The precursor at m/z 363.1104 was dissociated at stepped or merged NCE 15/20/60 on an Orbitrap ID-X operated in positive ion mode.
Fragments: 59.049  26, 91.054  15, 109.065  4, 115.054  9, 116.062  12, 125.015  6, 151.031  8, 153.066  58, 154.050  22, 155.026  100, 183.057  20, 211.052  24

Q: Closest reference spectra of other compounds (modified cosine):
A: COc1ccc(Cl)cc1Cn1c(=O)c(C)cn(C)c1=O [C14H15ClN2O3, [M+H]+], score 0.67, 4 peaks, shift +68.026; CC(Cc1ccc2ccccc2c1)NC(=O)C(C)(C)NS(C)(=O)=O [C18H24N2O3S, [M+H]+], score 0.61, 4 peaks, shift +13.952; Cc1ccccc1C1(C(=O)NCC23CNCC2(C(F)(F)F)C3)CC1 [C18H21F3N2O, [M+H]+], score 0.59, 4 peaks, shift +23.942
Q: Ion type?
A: [M+H]+
Q: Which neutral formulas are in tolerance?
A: C22H13F3N2 (+0.1 ppm), C13H24F2O5S2 (-0.5 ppm), C18H19ClN2O4 (-0.6 ppm), C18H25Cl2FS (-1.9 ppm), C9H18ClF3N8S (+4.3 ppm); 56 CHNOPSFCl formulas within 5 ppm
Q: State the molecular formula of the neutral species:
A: C18H19ClN2O4
Q: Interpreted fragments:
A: 211.052 C11H12ClO2+; 183.057 C10H12ClO+; 155.026 C8H8ClO+; 153.066 C7H9N2O2+; 116.062 C9H8+
Q: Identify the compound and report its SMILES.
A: CCC(NC(=O)c1cc(C2CC2)on1)(C(=O)OC)c1ccc(Cl)cc1
Q: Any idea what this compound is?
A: methyl 2-(4-chlorophenyl)-2-[(5-cyclopropyl-1,2-oxazol-3-yl)formamido]butanoate
